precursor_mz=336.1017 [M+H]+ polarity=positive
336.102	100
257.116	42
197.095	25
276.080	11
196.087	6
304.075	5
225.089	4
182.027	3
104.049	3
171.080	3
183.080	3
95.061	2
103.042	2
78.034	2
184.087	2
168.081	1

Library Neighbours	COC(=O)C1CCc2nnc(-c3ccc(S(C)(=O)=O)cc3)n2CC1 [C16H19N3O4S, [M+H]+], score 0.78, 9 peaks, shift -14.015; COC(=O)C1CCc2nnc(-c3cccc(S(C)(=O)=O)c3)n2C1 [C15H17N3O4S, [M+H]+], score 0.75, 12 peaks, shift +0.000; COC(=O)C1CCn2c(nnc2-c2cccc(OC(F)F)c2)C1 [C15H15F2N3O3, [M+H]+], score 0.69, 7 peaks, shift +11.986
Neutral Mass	335.0940
Formula	C15H17N3O4S
Groups	ester, sulfone, methoxy, benzene ring
Smiles	c1(S(C)(=O)=O)ccc(-c2nnc3n2CC(C(=O)OC)CC3)cc1
Instrument	Bruker timsTOF Pro 2
Collision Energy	stepped 20/40/60 eV
Ccs	181.7
